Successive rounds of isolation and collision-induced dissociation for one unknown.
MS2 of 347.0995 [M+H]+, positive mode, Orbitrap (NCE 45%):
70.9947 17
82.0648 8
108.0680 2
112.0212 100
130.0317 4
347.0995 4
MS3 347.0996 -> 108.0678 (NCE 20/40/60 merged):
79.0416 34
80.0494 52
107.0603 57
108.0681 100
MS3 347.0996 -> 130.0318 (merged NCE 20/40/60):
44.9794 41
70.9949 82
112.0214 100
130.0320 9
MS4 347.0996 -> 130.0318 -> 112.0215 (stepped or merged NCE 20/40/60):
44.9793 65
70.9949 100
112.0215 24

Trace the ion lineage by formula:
C16H19N4OS2+ -(C10H11N2OS2)-> C6H8N2+
- Neutral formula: C16H18N4OS2
- Structure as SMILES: Cc1nc(CN2CCC(c3nnc(-c4ccsc4)o3)CC2)cs1
